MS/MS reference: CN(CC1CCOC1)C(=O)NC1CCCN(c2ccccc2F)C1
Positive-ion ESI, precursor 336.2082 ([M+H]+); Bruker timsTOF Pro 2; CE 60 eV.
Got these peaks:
m/z        RA         label
83.050     0.14       C5H7O+
95.030     0.17       C6H4F+
122.041    1.00       C7H5FN+
124.056    0.23       C7H7FN+
136.056    0.34       C8H7FN+
148.057    0.13       C9H7FN+
150.072    0.52       C9H9FN+
178.104    0.77       C11H13FN+
